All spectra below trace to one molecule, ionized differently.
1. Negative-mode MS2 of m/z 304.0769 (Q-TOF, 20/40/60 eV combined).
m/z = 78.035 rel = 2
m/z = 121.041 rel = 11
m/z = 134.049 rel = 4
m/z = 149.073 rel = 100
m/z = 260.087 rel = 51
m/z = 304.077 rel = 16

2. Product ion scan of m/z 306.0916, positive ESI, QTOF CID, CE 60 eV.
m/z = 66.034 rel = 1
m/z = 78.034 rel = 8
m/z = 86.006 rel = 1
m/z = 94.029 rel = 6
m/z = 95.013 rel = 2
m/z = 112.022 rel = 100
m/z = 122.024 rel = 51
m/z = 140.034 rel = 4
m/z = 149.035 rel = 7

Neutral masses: 305.0842 from 304.0769 as [M-H]-; 305.0843 from 306.0916 as [M+H]+.
What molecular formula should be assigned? C14H15N3O3S
Assigned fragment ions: from the [M-H]- precursor, 260.087 C13H14N3OS-, 149.073 C8H9N2O-, 134.049 C7H6N2O-, 121.041 C6H5N2O-
Output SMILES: CCN(CCc1nccs1)C(=O)c1ccc(C(=O)O)cn1
